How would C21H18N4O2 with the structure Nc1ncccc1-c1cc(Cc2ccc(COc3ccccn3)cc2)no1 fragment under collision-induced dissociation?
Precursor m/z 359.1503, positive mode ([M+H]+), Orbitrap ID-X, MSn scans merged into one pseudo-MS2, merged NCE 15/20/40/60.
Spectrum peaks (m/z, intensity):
79.0417	7 = C5H5N+
80.0495	14 = C5H6N+
93.0448	27 = C5H5N2+
104.0621	12 = C8H8+
107.0604	11
121.0397	35
135.0554	11
264.1135	100 = C16H14N3O+
